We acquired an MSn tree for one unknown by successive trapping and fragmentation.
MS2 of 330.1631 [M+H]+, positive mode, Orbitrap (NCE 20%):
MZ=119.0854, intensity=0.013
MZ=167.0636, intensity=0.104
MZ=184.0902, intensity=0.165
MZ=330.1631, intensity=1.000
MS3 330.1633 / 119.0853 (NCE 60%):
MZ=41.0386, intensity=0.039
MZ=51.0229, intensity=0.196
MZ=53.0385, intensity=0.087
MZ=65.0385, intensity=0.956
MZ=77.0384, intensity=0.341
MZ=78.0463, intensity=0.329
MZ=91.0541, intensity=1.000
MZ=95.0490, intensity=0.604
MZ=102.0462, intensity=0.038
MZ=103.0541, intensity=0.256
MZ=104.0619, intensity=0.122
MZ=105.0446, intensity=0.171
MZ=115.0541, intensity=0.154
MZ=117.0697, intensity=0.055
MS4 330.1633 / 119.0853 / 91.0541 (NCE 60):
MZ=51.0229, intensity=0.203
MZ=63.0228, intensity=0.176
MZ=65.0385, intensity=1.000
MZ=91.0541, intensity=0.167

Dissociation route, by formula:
C18H24N3OS+, minus C9H13N3OS gives C9H11+, minus C2H4 gives C7H7+
So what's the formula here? C18H23N3OS
Give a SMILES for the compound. Cc1ccccc1CCC(=O)NC1CCN(c2nccs2)CC1
